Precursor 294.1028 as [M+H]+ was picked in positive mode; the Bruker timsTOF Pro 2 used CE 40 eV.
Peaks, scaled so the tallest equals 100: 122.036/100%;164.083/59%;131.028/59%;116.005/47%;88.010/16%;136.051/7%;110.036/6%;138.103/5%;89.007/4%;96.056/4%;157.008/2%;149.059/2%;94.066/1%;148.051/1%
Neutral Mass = 293.0946
Fragments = 164.083 C8H10N3O+, 131.028 C4H7N2OS+, 122.036 C5H4N3O+
Formula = C12H15N5O2S
Groups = methoxy, urea, pyrazole, thiazole
Smiles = COc1cnc(NC(=O)Nc2cc(C3CC3C)n[nH]2)s1
